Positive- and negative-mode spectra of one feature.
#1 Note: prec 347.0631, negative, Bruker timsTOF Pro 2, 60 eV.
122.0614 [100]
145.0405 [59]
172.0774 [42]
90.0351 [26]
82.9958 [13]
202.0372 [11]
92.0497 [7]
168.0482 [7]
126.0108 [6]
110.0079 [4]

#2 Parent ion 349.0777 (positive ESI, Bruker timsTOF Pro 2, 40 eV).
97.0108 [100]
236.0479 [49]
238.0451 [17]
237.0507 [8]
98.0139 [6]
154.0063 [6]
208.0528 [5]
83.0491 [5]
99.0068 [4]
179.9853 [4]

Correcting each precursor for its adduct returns 348.0704 from 347.0631 as [M-H]-, 348.0704 from 349.0777 as [M+H]+.
Formula:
C17H17ClN2O2S
Identify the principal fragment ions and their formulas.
from the [M-H]- precursor, 172.0774 C11H10NO-, 145.0405 C8H5N2O-, 92.0497 C6H6N-, 90.0351 C6H4N-, 82.9958 C4H3S-
Identify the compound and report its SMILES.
CC1CC1C(=O)Nc1ccc(Cl)c(C(=O)NCc2cccs2)c1
